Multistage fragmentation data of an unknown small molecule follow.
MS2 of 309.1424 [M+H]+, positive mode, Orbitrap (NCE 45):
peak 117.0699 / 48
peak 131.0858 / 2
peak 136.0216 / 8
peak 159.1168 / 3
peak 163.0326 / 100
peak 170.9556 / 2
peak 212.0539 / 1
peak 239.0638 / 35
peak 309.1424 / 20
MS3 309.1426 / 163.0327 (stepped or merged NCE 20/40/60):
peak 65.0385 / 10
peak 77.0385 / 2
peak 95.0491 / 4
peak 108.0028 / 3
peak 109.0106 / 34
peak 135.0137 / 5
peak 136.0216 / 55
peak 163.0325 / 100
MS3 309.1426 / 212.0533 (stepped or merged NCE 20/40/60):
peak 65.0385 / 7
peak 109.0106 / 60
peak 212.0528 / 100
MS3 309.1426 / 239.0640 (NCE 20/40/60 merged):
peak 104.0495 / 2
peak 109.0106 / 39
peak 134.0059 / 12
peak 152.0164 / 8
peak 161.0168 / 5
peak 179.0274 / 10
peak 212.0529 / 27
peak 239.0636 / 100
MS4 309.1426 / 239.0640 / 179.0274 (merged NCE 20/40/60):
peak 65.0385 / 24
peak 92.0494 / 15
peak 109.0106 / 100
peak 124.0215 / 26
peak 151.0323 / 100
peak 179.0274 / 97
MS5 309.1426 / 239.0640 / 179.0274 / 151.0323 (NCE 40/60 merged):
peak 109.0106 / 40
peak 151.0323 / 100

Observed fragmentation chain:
C19H21N2S+, minus C11H14 gives C8H7N2S+
C19H21N2S+, minus C6H11N gives C13H10NS+
C19H21N2S+, minus C5H10 gives C14H11N2S+
Formula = C19H20N2S
Smiles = CC(C)C1CN2C(=NC1c1ccccc1)Sc1ccccc12
